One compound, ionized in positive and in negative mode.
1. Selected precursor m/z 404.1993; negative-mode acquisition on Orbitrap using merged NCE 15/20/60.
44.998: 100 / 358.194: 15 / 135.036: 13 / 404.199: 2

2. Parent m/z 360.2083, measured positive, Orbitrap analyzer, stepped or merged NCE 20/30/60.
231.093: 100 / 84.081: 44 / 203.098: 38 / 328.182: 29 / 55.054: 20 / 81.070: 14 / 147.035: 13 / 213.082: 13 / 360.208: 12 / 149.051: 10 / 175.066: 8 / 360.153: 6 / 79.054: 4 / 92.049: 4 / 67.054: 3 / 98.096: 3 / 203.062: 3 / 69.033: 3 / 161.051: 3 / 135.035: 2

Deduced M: 359.2011 from 404.1993 as [M+HCOO]-, 359.2010 from 360.2083 as [M+H]+.
Q: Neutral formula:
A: C20H26FN3O2
Q: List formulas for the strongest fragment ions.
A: from the [M+H]+ precursor, 328.182 C19H23FN3O+, 231.093 C13H12FN2O+, 203.098 C12H12FN2+, 84.081 C5H10N+, 55.054 C4H7+
Q: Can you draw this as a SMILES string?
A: COC1CCCC1CNC(=O)C1CCN(c2ccc(C#N)cc2F)CC1
